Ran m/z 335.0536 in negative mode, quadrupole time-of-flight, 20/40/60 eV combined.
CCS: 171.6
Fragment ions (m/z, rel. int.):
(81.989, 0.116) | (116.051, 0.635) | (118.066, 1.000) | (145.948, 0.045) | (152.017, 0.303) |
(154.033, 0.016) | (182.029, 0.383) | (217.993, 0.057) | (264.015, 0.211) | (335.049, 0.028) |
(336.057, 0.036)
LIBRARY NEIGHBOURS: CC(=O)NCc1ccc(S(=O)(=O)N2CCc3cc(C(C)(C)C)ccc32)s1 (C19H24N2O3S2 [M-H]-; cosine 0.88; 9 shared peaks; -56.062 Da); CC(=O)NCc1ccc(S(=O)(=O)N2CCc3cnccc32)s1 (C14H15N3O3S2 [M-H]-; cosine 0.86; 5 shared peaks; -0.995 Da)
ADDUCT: [M-H]-
FORMULA: C15H16N2O3S2
SMILES: CC(=O)NCc1ccc(S(=O)(=O)N2CCc3ccccc32)s1
NAME: N-{[5-(2,3-dihydro-1H-indole-1-sulfonyl)thiophen-2-yl]methyl}acetamide
